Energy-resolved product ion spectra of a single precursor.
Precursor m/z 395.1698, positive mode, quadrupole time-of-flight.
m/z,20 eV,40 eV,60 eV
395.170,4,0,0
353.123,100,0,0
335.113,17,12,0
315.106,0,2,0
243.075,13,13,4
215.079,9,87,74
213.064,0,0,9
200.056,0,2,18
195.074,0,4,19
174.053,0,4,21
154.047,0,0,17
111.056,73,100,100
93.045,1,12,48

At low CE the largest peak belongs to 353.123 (C16H16F3N4O2+); by high CE, 111.056 (C5H7N2O+) is largest.
1. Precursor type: [M+H]+
2. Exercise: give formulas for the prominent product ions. 353.123 C16H16F3N4O2+, 335.113 C16H14F3N4O+, 243.075 C11H10F3N2O+, 215.079 C10H10F3N2+, 200.056 C9H7F3N2+, 174.053 C8H7F3N+, 154.047 C8H6F2N+, 111.056 C5H7N2O+
3. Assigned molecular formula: C19H21F3N4O2
4. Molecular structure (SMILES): Cc1nc2c(c(C(F)(F)F)n1)CC(C(=O)Nc1cccnc1OC(C)C)CC2
